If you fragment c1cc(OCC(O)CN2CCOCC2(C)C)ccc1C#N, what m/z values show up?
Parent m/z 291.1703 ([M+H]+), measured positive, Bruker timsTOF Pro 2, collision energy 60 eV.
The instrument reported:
{"m_z": [102.0341,77.0388,104.0505,103.0542,130.0398,75.0231,130.0658,132.0445,84.0809,120.0451,76.0184,74.0149], "y": [100,20,18,16,13,9,8,7,6,5,3,3], "label": ["C7H4N+","C6H5+","C7H6N+","C8H7+","","C6H3+","C9H8N+","C8H6NO+","C5H10N+","C7H6NO+","","C6H2+"]}
Collision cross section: 175.8
